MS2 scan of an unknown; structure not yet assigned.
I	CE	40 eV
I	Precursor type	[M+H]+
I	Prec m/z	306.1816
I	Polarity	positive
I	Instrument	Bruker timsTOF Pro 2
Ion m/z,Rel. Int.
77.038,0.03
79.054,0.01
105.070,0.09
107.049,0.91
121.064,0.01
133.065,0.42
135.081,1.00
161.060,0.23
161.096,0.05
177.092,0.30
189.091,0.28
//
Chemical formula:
C16H23N3O3
What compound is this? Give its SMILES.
CCOc1ccc(CC(CNC(=O)NC2CC2)C(N)=O)cc1
